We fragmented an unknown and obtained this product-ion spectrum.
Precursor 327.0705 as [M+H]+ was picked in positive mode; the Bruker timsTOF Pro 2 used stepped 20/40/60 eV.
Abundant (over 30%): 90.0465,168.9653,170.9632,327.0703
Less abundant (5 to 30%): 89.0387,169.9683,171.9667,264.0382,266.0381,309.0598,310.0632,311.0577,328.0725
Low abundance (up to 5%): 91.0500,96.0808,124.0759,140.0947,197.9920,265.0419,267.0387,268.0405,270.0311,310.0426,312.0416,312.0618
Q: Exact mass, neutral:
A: 326.0630
Q: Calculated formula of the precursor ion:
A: C14H20BrN2O2+
Q: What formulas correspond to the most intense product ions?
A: 309.0598 C14H18BrN2O+, 264.0382 C13H15BrN+, 168.9653 C7H6Br+, 90.0465 C7H6+, 89.0387 C7H5+
Q: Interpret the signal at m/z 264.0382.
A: C13H15BrN+
Q: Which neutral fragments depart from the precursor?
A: H2O (water) to 309.0598
Q: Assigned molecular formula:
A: C14H19BrN2O2
Q: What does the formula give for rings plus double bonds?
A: 6
Q: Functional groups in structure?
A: amide; alcohol; tertiary amine; benzene ring; piperidine; aryl bromide
Q: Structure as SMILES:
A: NC(=O)CC1(O)CCCN(Cc2ccccc2Br)C1
